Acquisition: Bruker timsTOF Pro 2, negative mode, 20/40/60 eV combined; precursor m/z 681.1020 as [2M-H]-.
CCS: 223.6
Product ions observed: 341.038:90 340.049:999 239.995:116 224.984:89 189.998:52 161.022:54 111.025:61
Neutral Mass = 341.0545
Formula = C12H14F3NO5S
Precursor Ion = C24H27F6N2O10S2-
Smiles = CC(C)C(NS(=O)(=O)c1cc(F)ccc1OC(F)F)C(=O)O
